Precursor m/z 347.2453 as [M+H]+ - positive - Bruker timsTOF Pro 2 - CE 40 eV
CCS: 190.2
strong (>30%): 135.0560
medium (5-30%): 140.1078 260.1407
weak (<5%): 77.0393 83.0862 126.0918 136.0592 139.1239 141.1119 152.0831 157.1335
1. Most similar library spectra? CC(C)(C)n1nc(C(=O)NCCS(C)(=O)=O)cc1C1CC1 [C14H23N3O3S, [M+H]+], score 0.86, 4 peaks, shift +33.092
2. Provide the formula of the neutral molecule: C19H30N4O2
3. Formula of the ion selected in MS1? C19H31N4O2+
4. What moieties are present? amide, pyrazole
5. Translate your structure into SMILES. CNC(=O)C1CCC(NC(=O)c2cc(C3CC3)n(C(C)(C)C)n2)CC1
